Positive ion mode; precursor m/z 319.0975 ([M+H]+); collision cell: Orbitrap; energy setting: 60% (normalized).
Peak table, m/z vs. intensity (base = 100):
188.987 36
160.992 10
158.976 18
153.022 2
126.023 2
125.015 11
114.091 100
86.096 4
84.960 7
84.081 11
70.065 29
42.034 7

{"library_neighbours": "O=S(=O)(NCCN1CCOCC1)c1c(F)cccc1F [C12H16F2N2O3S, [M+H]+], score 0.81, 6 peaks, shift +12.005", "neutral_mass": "318.0902", "formula": "C14H20Cl2N2O2", "smiles": "COc1c(Cl)cc(Cl)cc1CNCCN1CCOCC1"}
